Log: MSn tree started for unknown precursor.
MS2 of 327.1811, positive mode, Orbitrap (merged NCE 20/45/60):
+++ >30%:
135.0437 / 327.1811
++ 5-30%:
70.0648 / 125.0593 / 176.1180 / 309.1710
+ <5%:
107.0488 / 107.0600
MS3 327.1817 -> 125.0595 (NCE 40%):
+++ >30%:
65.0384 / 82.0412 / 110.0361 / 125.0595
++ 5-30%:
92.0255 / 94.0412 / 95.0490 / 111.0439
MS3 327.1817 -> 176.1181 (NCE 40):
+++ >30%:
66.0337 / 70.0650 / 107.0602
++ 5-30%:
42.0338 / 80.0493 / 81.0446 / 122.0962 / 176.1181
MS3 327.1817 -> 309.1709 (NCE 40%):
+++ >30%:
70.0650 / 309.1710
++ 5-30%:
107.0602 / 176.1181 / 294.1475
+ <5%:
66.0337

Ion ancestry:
C18H23N4O2+ -(C8H9NO2)-> C10H14N3+
C18H23N4O2+ -(H2O)-> C18H21N4O+
Ion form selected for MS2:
[M+H]+
Suggest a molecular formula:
C18H22N4O2
Predicted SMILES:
COc1cccc(C(=O)NCc2nc(C)cc(N3CCCC3)n2)c1
